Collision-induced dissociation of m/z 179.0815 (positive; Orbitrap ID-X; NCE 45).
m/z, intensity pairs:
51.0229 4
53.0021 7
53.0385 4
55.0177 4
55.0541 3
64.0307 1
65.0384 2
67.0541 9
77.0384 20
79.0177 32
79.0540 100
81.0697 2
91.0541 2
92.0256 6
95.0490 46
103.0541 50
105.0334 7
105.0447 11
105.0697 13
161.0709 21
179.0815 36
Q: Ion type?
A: [M+H]+
Q: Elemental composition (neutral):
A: C9H10N2O2
Q: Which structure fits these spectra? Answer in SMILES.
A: O=C(O)c1cc2n(n1)CC1(CC1)C2
